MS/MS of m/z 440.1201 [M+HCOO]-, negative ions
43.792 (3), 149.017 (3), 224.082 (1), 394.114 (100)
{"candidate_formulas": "C20H18FN5OS (+0.7 ppm), C14H21Cl2F2N7 (+3.9 ppm), C13H21F4NO8 (+4.0 ppm), C12H22F5N5S2 (-4.5 ppm); 70 CHNOPSFCl formulas within 5 ppm", "formula": "C20H18FN5OS", "precursor_ion": "C21H19FN5O3S-", "fragments": "394.114 C20H17FN5OS-, 149.017 C7H5N2S-", "groups": "amide, benzene ring, thiophene, pyrazole, aryl fluoride", "smiles": "Cn1nc(-c2ccc(F)cc2)cc1C(=O)NCCn1ccc(-c2ccsc2)n1", "instrument": "Orbitrap ID-X", "collision_energy": "15% (normalized)"}
